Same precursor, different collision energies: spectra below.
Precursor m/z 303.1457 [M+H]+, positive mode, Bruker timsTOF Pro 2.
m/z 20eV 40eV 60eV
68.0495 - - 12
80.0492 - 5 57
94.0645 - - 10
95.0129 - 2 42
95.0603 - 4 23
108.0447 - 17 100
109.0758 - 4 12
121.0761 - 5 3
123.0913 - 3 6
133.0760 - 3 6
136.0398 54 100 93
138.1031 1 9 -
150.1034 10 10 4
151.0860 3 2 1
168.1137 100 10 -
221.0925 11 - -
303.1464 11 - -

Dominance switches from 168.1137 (C8H14N3O+) to 108.0447 (C6H6NO+) across the collision energy range.
1. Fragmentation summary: 221.0925 C11H13N2O3+; 168.1137 C8H14N3O+; 150.1034 C8H12N3+; 136.0398 C7H6NO2+; 109.0758 C6H9N2+; 108.0447 C6H6NO+; 95.0603 C5H7N2+; 95.0129 C5H3O2+
2. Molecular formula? C15H18N4O3
3. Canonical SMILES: Oc1ccc(C(=O)NC2CCOC2c2cnn(C)c2)c(C)n1
